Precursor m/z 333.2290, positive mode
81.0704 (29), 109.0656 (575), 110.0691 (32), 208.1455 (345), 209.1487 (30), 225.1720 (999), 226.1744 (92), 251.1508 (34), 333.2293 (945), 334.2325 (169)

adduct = [M+H]+
formula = C18H28N4O2
smiles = c1(CC2CCCCC2NC(=O)C=C2CCCC2)nn(C)c(=O)n1C
instrument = Bruker timsTOF Pro 2
collision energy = 20 eV
ccs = 188.0
